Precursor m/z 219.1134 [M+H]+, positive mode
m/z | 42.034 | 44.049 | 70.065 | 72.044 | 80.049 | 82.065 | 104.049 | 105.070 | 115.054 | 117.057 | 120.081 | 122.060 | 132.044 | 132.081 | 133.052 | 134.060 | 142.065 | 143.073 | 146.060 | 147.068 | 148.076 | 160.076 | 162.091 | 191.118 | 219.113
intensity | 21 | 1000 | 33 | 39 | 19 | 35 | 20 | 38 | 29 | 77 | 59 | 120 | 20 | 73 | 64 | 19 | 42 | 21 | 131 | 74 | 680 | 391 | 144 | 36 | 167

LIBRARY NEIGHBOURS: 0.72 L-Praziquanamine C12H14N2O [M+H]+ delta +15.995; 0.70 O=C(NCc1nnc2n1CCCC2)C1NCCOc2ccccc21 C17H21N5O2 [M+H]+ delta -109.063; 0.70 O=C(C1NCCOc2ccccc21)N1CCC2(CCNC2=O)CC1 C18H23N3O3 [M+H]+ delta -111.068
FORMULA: C12H14N2O2
PRECURSOR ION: C12H15N2O2+
CLASS: Alkaloids and derivatives / Lupin alkaloids
GROUPS: pyridine, piperidine
NAME: N-Formylcytisine
SMILES: O=CN1CC2CC(C1)c1cccc(=O)n1C2
MAIN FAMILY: Fabaceae
INSTRUMENT: Orbitrap ID-X
COLLISION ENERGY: 60% (normalized)
